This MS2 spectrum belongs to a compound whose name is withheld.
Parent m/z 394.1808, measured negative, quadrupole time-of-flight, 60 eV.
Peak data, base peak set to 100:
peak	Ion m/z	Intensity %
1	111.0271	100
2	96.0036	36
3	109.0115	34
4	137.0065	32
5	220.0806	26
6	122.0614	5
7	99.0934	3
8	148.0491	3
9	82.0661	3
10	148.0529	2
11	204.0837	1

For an [M+HCOO]- ion, the uncharged species has mass 394.1808 - 44.9982 = 349.1826 Da.
Accurate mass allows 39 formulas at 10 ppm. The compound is C18H27N3O2S (+0.6 ppm, 7 rings plus double bonds).
Fragment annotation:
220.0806 C12H14NOS-, loss of C7H14N2O3
137.0065 C7H5OS-, loss of C12H23N3O3
111.0271 C6H7S-, loss of C13H21N3O4
109.0115 C6H5S-, loss of C13H23N3O4
96.0036 C5H4S-, loss of C14H24N3O4
Cleaved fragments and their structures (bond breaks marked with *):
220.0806 *C1(NC(=O)CCc2ccsc2)CCCC1
137.0065 *C(=O)CCc1ccsc1
111.0271 *CCc1ccsc1
109.0115 *CCc1ccsc1
Assigned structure CN1CCN(C(=O)C2(NC(=O)CCc3ccsc3)CCCC2)CC1; molecular formula C18H27N3O2S.
